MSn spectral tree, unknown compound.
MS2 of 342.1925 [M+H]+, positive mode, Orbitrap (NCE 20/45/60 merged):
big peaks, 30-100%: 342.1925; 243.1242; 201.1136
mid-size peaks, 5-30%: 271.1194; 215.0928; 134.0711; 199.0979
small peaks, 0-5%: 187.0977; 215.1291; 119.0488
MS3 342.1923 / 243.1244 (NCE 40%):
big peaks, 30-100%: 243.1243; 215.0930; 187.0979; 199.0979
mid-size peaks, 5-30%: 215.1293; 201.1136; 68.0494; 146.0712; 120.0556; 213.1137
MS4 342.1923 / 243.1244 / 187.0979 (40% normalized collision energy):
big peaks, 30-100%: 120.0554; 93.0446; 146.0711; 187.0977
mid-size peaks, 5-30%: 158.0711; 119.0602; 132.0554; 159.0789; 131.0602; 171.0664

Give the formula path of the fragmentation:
C18H24N5O2+, minus C5H9NO gives C13H15N4O+, minus C3H4O gives C10H11N4+
formula: C18H23N5O2
smiles: O=C(C1CN(c2nccn3nc(C4CC4)cc23)CCO1)N1CCCC1
